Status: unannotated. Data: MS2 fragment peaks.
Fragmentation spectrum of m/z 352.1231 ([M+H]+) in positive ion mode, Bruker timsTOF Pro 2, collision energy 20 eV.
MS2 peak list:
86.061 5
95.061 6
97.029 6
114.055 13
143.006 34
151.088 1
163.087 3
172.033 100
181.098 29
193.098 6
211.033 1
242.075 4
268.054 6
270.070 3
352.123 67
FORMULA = C17H19ClFN3O2
SMILES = Fc1c(Cl)cccc1CNCC1CCOC1c1nc(C2CC2)no1
